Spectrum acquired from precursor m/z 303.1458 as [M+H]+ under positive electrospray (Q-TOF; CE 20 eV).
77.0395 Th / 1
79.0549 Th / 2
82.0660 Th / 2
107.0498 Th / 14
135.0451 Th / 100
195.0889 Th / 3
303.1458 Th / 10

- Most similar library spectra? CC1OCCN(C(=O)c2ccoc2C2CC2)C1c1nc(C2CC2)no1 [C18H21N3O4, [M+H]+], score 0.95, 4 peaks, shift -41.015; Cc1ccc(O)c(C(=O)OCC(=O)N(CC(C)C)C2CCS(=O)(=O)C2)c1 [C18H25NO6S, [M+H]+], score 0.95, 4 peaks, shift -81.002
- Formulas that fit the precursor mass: C15H18N4O3 (+2.1 ppm), C7H23ClN8OS (-6.2 ppm), C15H18F4N2 (-6.9 ppm); 33 CHNOPSFCl formulas within 10 ppm
- What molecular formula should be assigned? C15H18N4O3
- What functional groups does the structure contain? amide; alcohol; pyrrolidine; furan
- Enter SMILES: O=C(c1ccoc1C1CC1)N1CCC(O)(Cn2ccnn2)C1
